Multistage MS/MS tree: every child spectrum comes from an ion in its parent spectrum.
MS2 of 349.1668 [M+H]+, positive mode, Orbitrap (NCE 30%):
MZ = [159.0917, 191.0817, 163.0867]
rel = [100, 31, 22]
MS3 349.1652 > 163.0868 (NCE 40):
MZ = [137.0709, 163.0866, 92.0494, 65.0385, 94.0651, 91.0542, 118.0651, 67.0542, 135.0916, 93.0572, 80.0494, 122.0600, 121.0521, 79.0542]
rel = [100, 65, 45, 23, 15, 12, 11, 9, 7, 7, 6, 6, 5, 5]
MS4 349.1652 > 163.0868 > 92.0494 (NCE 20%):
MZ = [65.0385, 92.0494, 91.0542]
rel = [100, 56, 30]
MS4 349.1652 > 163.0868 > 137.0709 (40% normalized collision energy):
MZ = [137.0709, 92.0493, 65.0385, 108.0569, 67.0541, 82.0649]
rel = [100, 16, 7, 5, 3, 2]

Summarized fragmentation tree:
C20H21N4O2+ -(C11H10N2O)-> C9H11N2O+ -(C2H2)-> C7H9N2O+
- Give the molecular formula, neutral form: C20H20N4O2
- SMILES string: Cc1cc(NC(=O)C(C)n2nc3c(cc2=O)CCC3)c2ccccc2n1
